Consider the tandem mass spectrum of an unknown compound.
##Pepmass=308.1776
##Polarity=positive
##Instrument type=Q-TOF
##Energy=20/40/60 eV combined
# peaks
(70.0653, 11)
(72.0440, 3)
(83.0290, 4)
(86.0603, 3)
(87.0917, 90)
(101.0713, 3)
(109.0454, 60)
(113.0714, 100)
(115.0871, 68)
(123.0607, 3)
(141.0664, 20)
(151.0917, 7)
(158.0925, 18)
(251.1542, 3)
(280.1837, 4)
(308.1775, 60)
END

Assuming [M+H]+, subtracting the adduct gives 308.1776 - 1.0073 = 307.1703 Da for the neutral.
15 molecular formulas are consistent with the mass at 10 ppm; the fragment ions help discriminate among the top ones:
C13H23F2N3O3 -1.4 ppm, 82%
C16H22FN3O2 +2.3 ppm, 99%
C9H19F2N9O +7.4 ppm, 94%
Consensus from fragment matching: C16H22FN3O2 (+2.3 ppm error, RDBE 7).
Fragment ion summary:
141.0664 C6H9N2O2+, loss of C10H14FN
115.0871 C5H11N2O+, loss of C11H12FNO
113.0714 C5H9N2O+, loss of C11H14FNO
109.0454 C7H6F+, loss of C9H17N3O2; fluorobenzyl
87.0917 C4H11N2+, loss of C12H12FNO2
For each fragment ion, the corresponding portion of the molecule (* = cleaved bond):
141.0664 *C(=O)N1CC(=O)NC(C)C1
115.0871 *N1CC(=O)NC(C)C1
113.0714 *N1CC(=O)NC(C)C1
Identity: N-[2-(3-fluorophenyl)-2-methylpropyl]-3-methyl-5-oxopiperazine-1-carboxamide, C16H22FN3O2, structure CC1CN(C(=O)NCC(C)(C)c2cccc(F)c2)CC(=O)N1.
